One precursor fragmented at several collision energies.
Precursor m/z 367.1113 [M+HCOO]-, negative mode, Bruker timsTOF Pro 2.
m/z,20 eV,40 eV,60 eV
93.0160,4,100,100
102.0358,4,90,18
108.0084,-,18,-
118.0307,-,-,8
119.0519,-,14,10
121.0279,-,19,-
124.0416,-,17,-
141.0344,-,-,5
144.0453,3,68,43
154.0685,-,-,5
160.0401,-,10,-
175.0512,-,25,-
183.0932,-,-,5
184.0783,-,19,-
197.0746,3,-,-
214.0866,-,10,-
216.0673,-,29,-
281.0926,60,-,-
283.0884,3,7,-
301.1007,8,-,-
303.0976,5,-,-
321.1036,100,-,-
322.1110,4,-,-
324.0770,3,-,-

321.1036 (C16H15F2N2O3-) rules the low-energy spectrum, and 93.0160 (C3H3F2O-) rules the high-energy one.
- Formula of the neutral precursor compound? C16H16F2N2O3
- Please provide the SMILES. c1ccc(-c2cnc(CCC(=O)N3CC(O)(C(F)F)C3)o2)cc1
- Proper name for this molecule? 1-[3-(difluoromethyl)-3-hydroxyazetidin-1-yl]-3-(5-phenyl-1,3-oxazol-2-yl)propan-1-one
